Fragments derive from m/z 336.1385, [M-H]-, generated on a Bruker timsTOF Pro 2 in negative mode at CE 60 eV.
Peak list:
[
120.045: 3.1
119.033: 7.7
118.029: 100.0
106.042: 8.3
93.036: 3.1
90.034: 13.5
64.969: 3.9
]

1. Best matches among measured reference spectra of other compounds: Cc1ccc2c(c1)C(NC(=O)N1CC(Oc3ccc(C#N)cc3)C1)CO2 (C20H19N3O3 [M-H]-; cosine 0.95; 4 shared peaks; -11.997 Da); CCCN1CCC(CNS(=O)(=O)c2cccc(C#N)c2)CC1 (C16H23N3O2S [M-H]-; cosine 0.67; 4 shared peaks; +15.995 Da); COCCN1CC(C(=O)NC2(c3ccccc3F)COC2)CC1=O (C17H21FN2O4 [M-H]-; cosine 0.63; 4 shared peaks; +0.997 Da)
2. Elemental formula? C16H23N3O3S
3. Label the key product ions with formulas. 118.029 C7H4NO-, 90.034 C6H4N-, 64.969 HO2S-
4. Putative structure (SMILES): NC1(CNS(=O)(=O)Cc2noc3ccccc23)CCCCCC1
